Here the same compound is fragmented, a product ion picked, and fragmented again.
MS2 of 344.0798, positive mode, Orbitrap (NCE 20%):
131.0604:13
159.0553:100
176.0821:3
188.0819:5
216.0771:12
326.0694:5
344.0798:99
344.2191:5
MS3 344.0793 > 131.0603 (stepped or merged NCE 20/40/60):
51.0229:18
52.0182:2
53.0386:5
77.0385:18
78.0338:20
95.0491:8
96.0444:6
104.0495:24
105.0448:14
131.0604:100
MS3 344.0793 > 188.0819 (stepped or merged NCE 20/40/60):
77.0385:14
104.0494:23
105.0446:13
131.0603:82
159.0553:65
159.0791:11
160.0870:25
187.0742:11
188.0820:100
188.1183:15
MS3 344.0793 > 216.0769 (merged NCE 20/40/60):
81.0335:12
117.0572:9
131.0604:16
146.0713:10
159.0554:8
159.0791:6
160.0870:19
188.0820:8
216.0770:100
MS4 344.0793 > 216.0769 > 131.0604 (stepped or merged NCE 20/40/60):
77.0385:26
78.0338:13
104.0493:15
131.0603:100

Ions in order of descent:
C17H15ClN3O3+ -(C9H8ClNO3)-> C8H7N2+
C17H15ClN3O3+ -(C7H5ClO2)-> C10H10N3O+
C17H15ClN3O3+ -(C6H5ClO)-> C11H10N3O2+ -(C3H3NO2)-> C8H7N2+
The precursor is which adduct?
[M+H]+
Assigned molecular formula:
C17H14ClN3O3
In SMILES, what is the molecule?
O=C(COc1ccc(Cl)cc1)NCc1nccnc1-c1ccoc1
